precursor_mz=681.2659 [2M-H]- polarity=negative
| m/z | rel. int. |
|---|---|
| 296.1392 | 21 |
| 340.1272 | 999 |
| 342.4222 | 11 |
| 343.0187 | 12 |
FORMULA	C18H19N3O4
RDBE	11
GROUPS	carboxylic acid, amide, benzene ring, pyrazole
SMILES	O=C(NC(C(=O)O)c1ccc2c(c1)CCO2)c1cnn2c1CCCC2
NAME	2-(2,3-dihydro-1-benzofuran-5-yl)-2-({4H,5H,6H,7H-pyrazolo[1,5-a]pyridin-3-yl}formamido)acetic acid
INSTRUMENT	Bruker timsTOF Pro 2
COLLISION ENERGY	20 eV
CCS	264.6
